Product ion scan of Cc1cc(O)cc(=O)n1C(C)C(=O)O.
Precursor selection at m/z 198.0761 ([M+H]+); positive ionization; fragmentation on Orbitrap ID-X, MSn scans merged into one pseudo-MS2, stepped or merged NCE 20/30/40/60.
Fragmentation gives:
42.034:41 68.013:27 69.033:32 84.044:37[C4H6NO+] 110.060:42[C6H8NO+] 126.055:51[C6H8NO2+] 152.070:100[C8H10NO2+] 180.065:92[C9H10NO3+]
